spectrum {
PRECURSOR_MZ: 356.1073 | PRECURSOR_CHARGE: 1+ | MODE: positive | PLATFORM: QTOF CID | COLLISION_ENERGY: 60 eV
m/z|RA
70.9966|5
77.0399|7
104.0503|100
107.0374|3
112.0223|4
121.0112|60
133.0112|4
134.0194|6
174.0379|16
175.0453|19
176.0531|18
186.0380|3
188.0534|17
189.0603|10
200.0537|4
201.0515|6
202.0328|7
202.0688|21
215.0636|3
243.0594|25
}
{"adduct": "[M+H]+", "diagnostic_ions": "77.0399 = phenyl", "formula": "C18H17N3O3S", "rdbe": "12", "smiles": "Cc1nc(-c2ccccc2)sc1C(=O)N(C1CC1)C1CC(=O)NC1=O"}
